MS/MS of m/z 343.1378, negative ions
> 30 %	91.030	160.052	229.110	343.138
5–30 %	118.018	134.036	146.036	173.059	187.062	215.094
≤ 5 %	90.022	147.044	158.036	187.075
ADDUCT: [M-H]-
FORMULA: C18H18F2N4O
GROUPS: amide, tertiary amine, nitrile, benzene ring, piperidine, aryl fluoride
SMILES: C1CCC(NC(=O)c2cc(C#N)c[nH]2)CN1Cc1c(F)cccc1F
INSTRUMENT: Bruker timsTOF Pro 2
COLLISION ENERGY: 40 eV
CCS: 185.1
